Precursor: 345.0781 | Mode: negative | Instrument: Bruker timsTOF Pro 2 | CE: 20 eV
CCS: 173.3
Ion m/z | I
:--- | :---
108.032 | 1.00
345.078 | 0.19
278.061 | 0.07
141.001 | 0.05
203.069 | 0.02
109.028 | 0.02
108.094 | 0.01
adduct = [M-H]-
neutral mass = 346.0848
formula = C14H14N6O3S
fragments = 278.061 C12H12N3O3S-; 141.001 C6H5O2S-; 108.032 C3H2N5-
groups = sulfonamide; benzene ring; pyrrolidine
smiles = O=S(=O)(c1ccccc1)N1CCCC1c1nc(-c2c[nH]nn2)no1
